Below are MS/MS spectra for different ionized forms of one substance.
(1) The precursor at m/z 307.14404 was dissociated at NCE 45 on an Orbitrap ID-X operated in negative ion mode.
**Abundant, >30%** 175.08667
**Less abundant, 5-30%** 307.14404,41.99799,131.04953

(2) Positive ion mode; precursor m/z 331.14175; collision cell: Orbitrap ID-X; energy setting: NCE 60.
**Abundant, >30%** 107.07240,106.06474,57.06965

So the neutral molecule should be 308.1513 from 307.14404 as [M-H]-, 308.1525 from 331.14175 as [M+Na]+.
Q: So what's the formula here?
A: C19H20N2O2
Q: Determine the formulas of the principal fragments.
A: from the [M+Na]+ precursor, 107.07240 C7H9N+; 106.06474 C7H8N+; 57.06965 C4H9+
Q: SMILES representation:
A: O=C(CCc1ccccc1)Nc1cccc(N2CCCC2=O)c1
